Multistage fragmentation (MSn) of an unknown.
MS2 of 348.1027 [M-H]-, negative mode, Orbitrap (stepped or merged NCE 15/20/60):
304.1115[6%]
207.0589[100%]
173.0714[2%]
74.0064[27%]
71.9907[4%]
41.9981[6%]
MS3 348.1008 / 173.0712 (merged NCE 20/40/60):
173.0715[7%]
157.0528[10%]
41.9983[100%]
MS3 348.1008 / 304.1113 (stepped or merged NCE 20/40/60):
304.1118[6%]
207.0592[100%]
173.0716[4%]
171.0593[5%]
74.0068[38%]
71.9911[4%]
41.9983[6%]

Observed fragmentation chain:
C16H18N3O4S-, minus C6H9NO3S gives C10H9N2O-
C16H18N3O4S-, minus CO2 gives C15H18N3O2S-
Formula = C16H19N3O4S
Class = Organoheterocyclic compounds > Lactams > Beta lactams
Name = Ampicillin
Smiles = CC1(C)SC2C(NC(=O)C(N)c3ccccc3)C(=O)N2C1C(=O)O
